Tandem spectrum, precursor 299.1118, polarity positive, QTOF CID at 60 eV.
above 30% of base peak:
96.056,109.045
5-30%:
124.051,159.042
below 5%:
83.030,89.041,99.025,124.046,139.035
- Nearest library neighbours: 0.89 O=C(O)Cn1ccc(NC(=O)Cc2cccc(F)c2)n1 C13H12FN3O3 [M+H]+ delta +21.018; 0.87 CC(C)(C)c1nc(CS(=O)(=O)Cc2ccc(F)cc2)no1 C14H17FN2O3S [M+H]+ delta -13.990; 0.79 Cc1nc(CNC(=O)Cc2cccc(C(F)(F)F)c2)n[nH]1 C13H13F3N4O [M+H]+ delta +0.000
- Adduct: [M+H]+
- Which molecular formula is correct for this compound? C13H13F3N4O
- Fragmentation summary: 159.042 C8H6F3+, 124.051 C5H6N3O+
- Neutral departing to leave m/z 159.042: C5H8N4O
- Substance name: 2-(3-methyl-1H-1,2,4-triazol-5-yl)-N-(2,2,2-trifluoro-1-phenylethyl)acetamide
- Give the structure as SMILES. Cc1n[nH]c(CC(=O)NC(c2ccccc2)C(F)(F)F)n1
